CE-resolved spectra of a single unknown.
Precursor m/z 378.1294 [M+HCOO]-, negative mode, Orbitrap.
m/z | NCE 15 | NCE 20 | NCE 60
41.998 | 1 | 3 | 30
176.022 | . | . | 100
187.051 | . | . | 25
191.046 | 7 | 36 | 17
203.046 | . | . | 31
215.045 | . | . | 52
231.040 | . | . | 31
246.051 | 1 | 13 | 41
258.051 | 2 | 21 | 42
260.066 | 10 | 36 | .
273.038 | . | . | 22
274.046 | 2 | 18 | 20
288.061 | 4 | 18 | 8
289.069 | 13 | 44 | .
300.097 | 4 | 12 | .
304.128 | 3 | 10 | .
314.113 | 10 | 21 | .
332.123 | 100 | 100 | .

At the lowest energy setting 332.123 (C16H18N3O5-) is the base peak; at the highest, 176.022 (C8H4N2O3-) is.
Dominant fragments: 332.123 C16H18N3O5-; 314.113 C16H16N3O4-; 300.097 C15H14N3O4-; 289.069 C13H11N3O5-; 288.061 C13H10N3O5-; 274.046 C12H8N3O5-; 260.066 C12H10N3O4-; 258.051 C12H8N3O4-
Which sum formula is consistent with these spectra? C16H19N3O5
Connectivity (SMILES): n12c(nc3c(c1=O)C=C(OC)C=CO3)C(O)(C(C)C)NC(=O)C2C
